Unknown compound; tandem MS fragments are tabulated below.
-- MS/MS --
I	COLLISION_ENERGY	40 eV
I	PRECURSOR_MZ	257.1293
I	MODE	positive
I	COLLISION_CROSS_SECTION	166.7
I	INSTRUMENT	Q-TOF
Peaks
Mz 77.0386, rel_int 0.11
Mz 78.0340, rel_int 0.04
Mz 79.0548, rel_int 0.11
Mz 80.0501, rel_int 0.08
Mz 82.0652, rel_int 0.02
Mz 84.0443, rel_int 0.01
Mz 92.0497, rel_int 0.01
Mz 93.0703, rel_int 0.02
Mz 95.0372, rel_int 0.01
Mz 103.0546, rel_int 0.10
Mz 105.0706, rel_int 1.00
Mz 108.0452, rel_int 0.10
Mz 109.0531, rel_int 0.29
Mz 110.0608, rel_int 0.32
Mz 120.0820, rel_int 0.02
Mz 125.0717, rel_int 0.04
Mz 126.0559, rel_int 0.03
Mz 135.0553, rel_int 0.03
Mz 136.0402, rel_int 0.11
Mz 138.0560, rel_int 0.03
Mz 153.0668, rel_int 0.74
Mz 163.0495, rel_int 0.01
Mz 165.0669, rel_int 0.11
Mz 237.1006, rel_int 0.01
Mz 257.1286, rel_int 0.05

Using [M+H]+, the arithmetic 257.1293 - 1.0073 gives 256.1220 Da for M.
Accurate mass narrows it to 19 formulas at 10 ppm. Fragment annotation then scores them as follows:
C12H17FN2O3 -1.2 ppm, 95%
C6H18FN6O2P +2.9 ppm, 77%
C15H16N2O2 +3.3 ppm, 95%
C12H20N2O2S -9.9 ppm, 95%
Rather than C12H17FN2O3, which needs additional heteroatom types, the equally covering C15H16N2O2 is selected (+3.3 ppm, RDBE 9).
Explaining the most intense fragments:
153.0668 C7H9N2O2+, loss of C8H8
110.0608 C6H8NO+, loss of C9H9NO
109.0531 C6H7NO+, loss of C9H10NO
105.0706 C8H9+, loss of C7H8N2O2
77.0386 C6H5+, loss of C9H12N2O2; phenyl
Assigned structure Cc1ccccc1CNC(=O)c1ccn(C)c(=O)c1; molecular formula C15H16N2O2.
